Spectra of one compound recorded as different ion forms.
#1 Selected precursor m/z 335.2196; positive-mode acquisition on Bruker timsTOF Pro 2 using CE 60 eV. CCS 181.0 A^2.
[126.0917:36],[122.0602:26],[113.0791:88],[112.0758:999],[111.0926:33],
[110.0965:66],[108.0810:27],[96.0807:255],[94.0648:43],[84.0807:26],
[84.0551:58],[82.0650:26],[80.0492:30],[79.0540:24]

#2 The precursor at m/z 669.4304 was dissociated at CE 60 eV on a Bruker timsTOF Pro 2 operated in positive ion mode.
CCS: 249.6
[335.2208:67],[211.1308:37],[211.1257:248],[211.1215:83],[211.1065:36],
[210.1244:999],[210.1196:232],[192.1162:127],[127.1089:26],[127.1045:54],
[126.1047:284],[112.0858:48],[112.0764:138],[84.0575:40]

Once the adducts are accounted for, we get 334.2123 from 335.2196 as [M+H]+; 334.2116 from 669.4304 as [2M+H]+.
1. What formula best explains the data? C16H26N6O2
2. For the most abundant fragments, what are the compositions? from the [M+H]+ precursor, 112.0758 C6H10NO+; 110.0965 C7H12N+; 96.0807 C6H10N+; 94.0648 C6H8N+; 84.0551 C3H6N3+
3. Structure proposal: CCCn1c(C)nnc1CN1CCCC(O)(Cc2nc(C)no2)C1
